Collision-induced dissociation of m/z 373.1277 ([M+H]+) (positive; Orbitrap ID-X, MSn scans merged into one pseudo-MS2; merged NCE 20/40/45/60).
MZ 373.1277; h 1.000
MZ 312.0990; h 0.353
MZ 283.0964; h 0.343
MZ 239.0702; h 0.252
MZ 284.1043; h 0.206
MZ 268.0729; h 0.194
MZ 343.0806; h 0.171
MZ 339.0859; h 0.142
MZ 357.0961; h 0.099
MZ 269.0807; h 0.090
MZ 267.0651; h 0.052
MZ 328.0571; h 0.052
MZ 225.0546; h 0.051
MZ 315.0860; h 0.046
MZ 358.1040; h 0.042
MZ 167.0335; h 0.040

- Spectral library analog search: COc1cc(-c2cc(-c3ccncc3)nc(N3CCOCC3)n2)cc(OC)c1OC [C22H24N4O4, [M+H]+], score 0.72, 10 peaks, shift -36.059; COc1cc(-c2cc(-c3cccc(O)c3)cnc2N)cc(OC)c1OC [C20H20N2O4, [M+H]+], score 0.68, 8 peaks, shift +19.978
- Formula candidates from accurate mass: C20H20O7 (-1.3 ppm), C10H22Cl2F4N6 (-4.0 ppm), C19H18F2N4S (-4.3 ppm); 62 CHNOPSFCl formulas within 5 ppm
- Which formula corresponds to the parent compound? C20H20O7
- What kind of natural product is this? Shikimates and Phenylpropanoids / Flavonoids / Flavones
- What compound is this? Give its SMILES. COc1cc(OC)c2c(=O)cc(-c3cc(OC)c(OC)c(OC)c3)oc2c1
- Substance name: 5,7,3',4',5'-Pentamethoxyflavone
- Most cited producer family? Rutaceae
